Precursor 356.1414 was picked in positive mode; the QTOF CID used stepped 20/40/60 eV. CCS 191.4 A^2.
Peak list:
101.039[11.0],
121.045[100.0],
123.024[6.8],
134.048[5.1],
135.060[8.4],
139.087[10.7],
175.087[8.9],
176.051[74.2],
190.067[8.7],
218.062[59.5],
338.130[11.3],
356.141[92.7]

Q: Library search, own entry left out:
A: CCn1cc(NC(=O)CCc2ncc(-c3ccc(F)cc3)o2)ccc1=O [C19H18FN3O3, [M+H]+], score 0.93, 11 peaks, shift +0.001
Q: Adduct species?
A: [M+H]+
Q: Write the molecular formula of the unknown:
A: C19H18FN3O3
Q: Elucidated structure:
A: CCn1cc(NC(=O)CCc2ncc(-c3ccccc3F)o2)ccc1=O
